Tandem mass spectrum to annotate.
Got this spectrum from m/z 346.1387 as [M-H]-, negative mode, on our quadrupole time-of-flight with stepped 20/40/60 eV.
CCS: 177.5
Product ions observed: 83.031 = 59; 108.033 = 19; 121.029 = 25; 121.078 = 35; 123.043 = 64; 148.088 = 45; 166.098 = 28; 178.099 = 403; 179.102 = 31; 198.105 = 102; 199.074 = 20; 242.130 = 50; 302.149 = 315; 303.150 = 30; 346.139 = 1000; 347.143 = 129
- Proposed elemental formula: C15H20F3N3O3
- What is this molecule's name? rac-(3R,5S)-1-[1-(2-methylpropyl)-1H-pyrazole-4-carbonyl]-5-(trifluoromethyl)piperidine-3-carboxylic acid
- Compound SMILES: CC(C)Cn1cc(C(=O)N2CC(C(=O)O)CC(C(F)(F)F)C2)cn1
